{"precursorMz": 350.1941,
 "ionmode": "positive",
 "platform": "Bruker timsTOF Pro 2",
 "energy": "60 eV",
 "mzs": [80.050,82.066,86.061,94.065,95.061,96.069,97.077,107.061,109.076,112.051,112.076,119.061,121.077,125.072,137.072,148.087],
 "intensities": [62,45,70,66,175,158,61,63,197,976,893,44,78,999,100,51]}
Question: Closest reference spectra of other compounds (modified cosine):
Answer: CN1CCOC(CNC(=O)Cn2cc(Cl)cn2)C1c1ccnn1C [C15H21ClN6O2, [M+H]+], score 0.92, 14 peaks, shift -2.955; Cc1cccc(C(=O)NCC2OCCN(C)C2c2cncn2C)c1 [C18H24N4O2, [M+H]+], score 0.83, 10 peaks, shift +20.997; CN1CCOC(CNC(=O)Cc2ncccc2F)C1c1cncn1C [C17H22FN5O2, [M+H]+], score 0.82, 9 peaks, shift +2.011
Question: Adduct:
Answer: [M+H]+
Question: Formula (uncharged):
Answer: C15H23N7O3
Question: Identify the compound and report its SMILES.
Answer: CN1CCOC(CNC(=O)Cn2ncn(C)c2=O)C1c1ccnn1C
